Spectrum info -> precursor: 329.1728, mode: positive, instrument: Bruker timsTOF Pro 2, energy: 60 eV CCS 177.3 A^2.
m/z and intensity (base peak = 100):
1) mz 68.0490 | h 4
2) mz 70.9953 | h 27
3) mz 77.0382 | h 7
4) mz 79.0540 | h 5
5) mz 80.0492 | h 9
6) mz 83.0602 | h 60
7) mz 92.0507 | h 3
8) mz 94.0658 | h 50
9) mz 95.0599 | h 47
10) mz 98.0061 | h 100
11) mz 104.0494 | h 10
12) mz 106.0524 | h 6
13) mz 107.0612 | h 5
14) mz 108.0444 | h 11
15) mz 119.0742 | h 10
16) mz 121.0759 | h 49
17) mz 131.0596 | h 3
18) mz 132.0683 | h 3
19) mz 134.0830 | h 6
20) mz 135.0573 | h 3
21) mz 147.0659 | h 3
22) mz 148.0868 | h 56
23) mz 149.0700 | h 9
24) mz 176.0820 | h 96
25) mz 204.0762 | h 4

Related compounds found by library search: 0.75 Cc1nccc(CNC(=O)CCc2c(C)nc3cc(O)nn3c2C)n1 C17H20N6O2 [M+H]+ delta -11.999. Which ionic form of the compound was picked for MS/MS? [M+H]+. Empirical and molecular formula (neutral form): C16H20N6O2. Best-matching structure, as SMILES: Cc1nc2cc(=O)[nH]n2c(C)c1CC(=O)N(C)CCc1c[nH]cn1.
